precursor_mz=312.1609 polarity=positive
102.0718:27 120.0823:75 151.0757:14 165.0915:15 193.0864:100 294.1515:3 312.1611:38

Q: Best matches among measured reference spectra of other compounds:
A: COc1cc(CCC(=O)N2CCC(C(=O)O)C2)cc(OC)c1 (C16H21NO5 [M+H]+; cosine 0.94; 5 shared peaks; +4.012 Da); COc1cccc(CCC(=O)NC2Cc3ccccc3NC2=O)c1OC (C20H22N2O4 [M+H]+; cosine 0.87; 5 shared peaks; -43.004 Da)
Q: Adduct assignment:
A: [M+H]+
Q: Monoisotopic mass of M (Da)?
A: 311.1533
Q: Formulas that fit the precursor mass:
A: C16H22FNO4 (+1.1 ppm), C11H26ClN5OS (-3.3 ppm), C14H27F2NS2 (-5.4 ppm), C14H22ClN5O (+7.5 ppm); 28 CHNOPSFCl formulas within 10 ppm
Q: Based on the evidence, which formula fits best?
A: C16H22FNO4
Q: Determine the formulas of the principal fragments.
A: 193.0864 C11H13O3+, 120.0823 C5H11FNO+, 102.0718 C5H9FN+
Q: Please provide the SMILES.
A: COc1cc(CCC(=O)N2CC(F)CC2CO)cc(OC)c1
Q: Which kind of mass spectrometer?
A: Bruker timsTOF Pro 2
Q: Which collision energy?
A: 20 eV
Q: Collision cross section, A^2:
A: 164.5
